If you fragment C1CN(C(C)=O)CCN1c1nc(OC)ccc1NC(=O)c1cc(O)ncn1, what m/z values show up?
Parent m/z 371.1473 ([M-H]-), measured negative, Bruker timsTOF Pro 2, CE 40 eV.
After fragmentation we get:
m/z=95.026 intensity=1.00 annotation=C4H3N2O- / m/z=371.148 intensity=0.28 annotation=C17H19N6O4- / m/z=229.036 intensity=0.18 annotation=C10H5N4O3- / m/z=202.026 intensity=0.11 / m/z=356.125 intensity=0.10 annotation=C16H16N6O4- / m/z=94.018 intensity=0.09 / m/z=270.063 intensity=0.07 annotation=C12H8N5O3- / m/z=252.053 intensity=0.06 annotation=C12H6N5O2- / m/z=227.044 intensity=0.05 / m/z=284.079 intensity=0.05 annotation=C13H10N5O3- / m/z=329.136 intensity=0.05 annotation=C15H17N6O3- / m/z=231.053 intensity=0.05 annotation=C10H7N4O3- / m/z=228.053 intensity=0.04 annotation=C10H6N5O2- / m/z=228.029 intensity=0.04 / m/z=243.052 intensity=0.04 annotation=C11H7N4O3- / m/z=313.108 intensity=0.03 annotation=C14H13N6O3-
Collision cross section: 194.2
